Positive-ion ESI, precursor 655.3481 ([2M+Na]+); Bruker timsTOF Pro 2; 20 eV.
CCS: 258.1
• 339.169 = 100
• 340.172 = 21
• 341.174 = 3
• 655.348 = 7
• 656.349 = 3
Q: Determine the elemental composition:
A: C18H24N2O3
